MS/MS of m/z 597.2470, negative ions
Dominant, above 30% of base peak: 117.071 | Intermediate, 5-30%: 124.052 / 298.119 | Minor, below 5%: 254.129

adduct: [2M-H]-
formula: C16H17N3O3
fragments: 298.119 C16H16N3O3-, 124.052 C5H6N3O-, 117.071 C9H9-
smiles: Cn1cc(C(=O)N2CC(C(=O)O)C(c3ccccc3)C2)cn1
instrument: Bruker timsTOF Pro 2
collision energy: 60 eV
ccs: 237.3
